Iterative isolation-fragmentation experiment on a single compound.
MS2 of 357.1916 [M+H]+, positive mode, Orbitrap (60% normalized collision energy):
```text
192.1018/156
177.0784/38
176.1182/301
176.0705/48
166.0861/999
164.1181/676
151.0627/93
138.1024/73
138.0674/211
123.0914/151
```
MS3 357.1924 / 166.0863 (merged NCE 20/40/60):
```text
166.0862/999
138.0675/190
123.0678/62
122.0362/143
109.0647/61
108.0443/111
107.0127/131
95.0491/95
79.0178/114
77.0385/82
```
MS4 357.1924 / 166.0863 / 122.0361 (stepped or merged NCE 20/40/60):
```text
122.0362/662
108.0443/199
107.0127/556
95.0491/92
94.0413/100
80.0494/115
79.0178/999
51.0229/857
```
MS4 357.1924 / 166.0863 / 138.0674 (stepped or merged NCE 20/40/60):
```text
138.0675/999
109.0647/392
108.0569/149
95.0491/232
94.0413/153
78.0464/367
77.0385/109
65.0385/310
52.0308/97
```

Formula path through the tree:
C19H25N4O3+, minus C10H13N3O gives C9H12NO2+, minus C2H6N gives C7H6O2+
C19H25N4O3+, minus C10H13N3O gives C9H12NO2+, minus CH2N gives C8H10O2+
- State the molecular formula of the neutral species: C19H24N4O3
- Translate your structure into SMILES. COc1cc(OC)cc(N2CCC(N(C)c3nc(C)cc(C)n3)C2=O)c1
